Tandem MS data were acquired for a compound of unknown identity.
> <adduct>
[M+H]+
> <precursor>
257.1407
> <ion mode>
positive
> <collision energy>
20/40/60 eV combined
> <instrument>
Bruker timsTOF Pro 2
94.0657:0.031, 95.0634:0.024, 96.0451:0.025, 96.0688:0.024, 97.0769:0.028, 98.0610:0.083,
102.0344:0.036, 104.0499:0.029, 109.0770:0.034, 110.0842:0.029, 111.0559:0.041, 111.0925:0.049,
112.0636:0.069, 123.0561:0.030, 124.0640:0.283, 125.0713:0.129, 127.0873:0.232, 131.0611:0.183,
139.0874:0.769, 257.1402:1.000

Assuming [M+H]+, subtracting the adduct gives 257.1407 - 1.0073 = 256.1334 Da for the neutral.
Exam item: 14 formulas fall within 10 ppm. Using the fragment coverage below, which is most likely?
C11H17FN4O2 -0.5 ppm, 89%
C12H21N2O2P -2.5 ppm, 89%
C13H21ClN2O -3.2 ppm, 87%
C14H16N4O +4.0 ppm, 99%
C11H20N4OS -9.2 ppm, 89%
Going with C14H16N4O here - most fragments fit it, +4.0 ppm off, RDBE 9.
The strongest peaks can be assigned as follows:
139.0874 C7H11N2O+, loss of C7H6N2
131.0611 C8H7N2+, loss of C6H10N2O
127.0873 C6H11N2O+, loss of C8H6N2
125.0713 C6H9N2O+, loss of C8H8N2
124.0640 C6H8N2O+, loss of C8H9N2
Fragment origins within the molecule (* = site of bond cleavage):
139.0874 *Cc1c(C)nn(C)c1OC
131.0611 *CNc1ccc(C#N)cc1
127.0873 *c1c(C)nn(C)c1OC
125.0713 *c1c(C)nn(C)c1OC
The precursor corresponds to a C14H16N4O species with structure COc1c(CNc2ccc(C#N)cc2)c(C)nn1C.
Exact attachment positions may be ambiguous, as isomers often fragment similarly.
